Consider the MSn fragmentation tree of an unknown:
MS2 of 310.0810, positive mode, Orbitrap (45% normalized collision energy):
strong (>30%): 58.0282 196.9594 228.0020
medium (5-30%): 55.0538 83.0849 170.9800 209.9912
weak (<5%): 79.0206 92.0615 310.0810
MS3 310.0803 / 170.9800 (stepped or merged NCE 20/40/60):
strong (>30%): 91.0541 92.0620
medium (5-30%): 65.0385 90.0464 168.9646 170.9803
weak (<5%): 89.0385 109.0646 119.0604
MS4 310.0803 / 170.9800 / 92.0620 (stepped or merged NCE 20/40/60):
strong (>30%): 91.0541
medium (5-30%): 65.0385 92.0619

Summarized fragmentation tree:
C15H21BrNO+, minus C8H13NO gives C7H8Br+, minus Br gives C7H8+
ADDUCT: [M+H]+
FORMULA: C15H20BrNO
SMILES: c1cc(C(=O)N(C)C2CCCCC2)cc(Br)c1C
